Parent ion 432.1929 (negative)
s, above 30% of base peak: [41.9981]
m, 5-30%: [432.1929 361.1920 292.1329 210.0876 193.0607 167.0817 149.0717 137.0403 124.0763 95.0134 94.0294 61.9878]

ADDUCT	[M-H]-
CANDIDATE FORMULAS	C25H27N3O4 (0.0 ppm), C19H36N3O2PS2 (+3.5 ppm), C28H26F3N (-3.6 ppm), C15H34ClFN5O4P (-4.4 ppm), C24H30F2NO2P (+4.5 ppm); 65 CHNOPSFCl formulas within 5 ppm
FORMULA	C25H27N3O4
PRECURSOR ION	C25H26N3O4-
SMILES	N1C(=O)NC(=O)C12CCC(C(=O)NCc1ccc(-c3ccc4c(c3)CC(C)O4)cc1)CC2
INSTRUMENT	Orbitrap ID-X
COLLISION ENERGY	45% (normalized)
